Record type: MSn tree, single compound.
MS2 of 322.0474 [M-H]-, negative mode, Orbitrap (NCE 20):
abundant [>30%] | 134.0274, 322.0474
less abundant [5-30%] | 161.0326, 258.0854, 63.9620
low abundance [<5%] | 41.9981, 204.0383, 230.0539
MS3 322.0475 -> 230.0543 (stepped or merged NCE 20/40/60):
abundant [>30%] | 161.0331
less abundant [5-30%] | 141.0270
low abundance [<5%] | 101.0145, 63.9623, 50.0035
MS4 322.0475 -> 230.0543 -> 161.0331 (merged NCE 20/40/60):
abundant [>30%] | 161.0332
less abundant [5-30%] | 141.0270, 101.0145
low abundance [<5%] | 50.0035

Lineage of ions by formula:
C11H11F3N3O3S- -(C2H4O2S)-> C9H7F3N3O- -(C3H3NO)-> C6H4F3N2-
Q: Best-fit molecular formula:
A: C11H12F3N3O3S
Q: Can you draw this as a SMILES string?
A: O=C(Nc1ccc(C(F)(F)F)nc1)N1CCS(=O)(=O)CC1
